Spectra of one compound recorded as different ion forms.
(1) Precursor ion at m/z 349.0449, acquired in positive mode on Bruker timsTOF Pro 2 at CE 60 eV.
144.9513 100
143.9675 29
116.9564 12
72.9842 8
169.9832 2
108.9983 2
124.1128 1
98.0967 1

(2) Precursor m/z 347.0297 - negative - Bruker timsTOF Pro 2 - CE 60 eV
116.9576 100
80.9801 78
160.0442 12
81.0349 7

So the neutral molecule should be 348.0376 from 349.0449 as [M+H]+, 348.0370 from 347.0297 as [M-H]-.
Q: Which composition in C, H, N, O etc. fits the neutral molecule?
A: C13H17ClN2O3S2
Q: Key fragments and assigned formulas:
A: from the [M+H]+ precursor, 144.9513 C5H2ClOS+; 143.9675 C5H3ClNS+; 116.9564 C4H2ClS+
Q: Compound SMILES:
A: O=C(NC1CS(=O)(=O)CC1N1CCCC1)c1ccc(Cl)s1
